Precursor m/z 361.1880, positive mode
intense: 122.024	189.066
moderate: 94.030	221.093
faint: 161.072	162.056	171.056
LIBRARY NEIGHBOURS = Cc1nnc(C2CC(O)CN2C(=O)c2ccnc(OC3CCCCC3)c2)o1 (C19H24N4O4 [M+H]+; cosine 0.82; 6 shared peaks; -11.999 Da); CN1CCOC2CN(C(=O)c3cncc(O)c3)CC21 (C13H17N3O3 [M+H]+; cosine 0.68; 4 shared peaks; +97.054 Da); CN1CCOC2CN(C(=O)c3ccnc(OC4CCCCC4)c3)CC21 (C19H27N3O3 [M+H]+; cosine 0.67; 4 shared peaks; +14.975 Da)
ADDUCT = [M+H]+
CANDIDATE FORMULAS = C18H24N4O4 (+2.7 ppm), C16H29FN4S2 (-2.9 ppm), C14H29FO9 (+3.2 ppm), C16H26F2N4OS (+3.3 ppm); 57 CHNOPSFCl formulas within 10 ppm
FORMULA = C18H24N4O4
SMILES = CCC(C)Oc1cc(C(=O)N2CC(OC)CC2c2nnc(C)o2)ccn1
INSTRUMENT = Bruker timsTOF Pro 2
COLLISION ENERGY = 40 eV
CCS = 184.4
